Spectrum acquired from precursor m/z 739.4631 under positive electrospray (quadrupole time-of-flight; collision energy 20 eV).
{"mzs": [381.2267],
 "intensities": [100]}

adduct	[2M+Na]+
formula	C20H30N4O2
fragments	381.2267 C20H30N4NaO2+
